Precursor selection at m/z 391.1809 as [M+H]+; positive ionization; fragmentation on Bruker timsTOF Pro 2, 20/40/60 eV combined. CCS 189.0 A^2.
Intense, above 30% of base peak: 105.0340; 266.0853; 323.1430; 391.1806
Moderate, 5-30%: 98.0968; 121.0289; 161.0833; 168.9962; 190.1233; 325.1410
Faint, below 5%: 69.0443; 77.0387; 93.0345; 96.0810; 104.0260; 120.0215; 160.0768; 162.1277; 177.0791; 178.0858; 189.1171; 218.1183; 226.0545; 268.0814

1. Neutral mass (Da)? 390.1726
2. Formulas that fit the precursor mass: C19H24ClFN6 (+0.3 ppm), C19H26N4O3S (+2.7 ppm), C26H27ClO (-3.6 ppm), C11H22F4N8O3 (-3.8 ppm), C11H30N6O5S2 (+4.4 ppm); 104 CHNOPSFCl formulas within 10 ppm
3. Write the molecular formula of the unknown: C19H26N4O3S
4. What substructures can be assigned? amide; sulfonamide; benzene ring; imidazole
5. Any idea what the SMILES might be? O=C(NCCCn1ccnc1)c1cccc(S(=O)(=O)N2CCCCCC2)c1
